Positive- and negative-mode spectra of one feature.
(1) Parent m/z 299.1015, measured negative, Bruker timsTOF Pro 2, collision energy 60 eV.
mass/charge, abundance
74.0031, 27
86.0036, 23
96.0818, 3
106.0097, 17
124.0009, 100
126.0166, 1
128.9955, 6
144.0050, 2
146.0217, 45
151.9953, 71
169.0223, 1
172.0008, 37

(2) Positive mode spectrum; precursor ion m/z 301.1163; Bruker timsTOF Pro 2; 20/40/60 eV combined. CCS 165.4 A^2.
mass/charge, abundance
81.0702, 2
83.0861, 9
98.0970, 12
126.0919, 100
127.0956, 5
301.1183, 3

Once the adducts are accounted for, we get 300.1088 from 299.1015 as [M-H]-; 300.1090 from 301.1163 as [M+H]+.
Deduce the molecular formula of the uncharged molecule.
C14H15F3N2O2
What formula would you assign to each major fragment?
from the [M+H]+ precursor, 126.0919 C7H12NO+, 98.0970 C6H12N+, 83.0861 C6H11+
Best-matching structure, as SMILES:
O=C(Nc1cc(F)c(F)c(F)c1)C(=O)N1CCCCCC1
